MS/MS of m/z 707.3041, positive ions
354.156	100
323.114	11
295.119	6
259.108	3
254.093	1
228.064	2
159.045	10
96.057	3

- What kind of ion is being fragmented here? [2M+H]+
- What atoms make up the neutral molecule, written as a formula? C18H19N5O3
- Resolved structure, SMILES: C(=O)(c1cc2cccc(C)c2o1)N1Cc2nnc(C)n2CC1C(=O)NC
- Instrument: Bruker timsTOF Pro 2
- Collision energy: stepped 20/40/60 eV
- CCS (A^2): 257.7
